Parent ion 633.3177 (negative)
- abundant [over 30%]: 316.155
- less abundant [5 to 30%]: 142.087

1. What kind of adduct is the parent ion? [2M-H]-
2. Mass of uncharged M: 317.1627
3. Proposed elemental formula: C18H23NO4
4. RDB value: 8
5. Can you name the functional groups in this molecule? carboxylic acid; amide; benzene ring; pyrrolidine
6. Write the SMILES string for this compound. CC1CC(C(=O)N2CC(C(=O)O)C(c3ccccc3)C2)CCO1
7. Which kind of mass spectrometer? Bruker timsTOF Pro 2
8. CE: 40 eV
9. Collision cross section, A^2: 255.3
